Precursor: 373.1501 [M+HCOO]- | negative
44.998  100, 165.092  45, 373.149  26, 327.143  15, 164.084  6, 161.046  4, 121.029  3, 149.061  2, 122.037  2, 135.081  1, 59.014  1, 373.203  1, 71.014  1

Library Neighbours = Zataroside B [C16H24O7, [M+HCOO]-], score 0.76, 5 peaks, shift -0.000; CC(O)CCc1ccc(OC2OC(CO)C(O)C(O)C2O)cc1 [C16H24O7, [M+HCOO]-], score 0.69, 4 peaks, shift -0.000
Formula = C16H24O7
Precursor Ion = C17H25O9-
Neutral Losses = CH2O2 (formic acid from the adduct) to 327.143
Class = Lipids and lipid-like molecules > Prenol lipids > Terpene glycosides
Smiles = CC(C)c1ccc(CO)cc1OC1OC(CO)C(O)C(O)C1O
Instrument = Orbitrap ID-X
Collision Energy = stepped or merged NCE 15/20/60
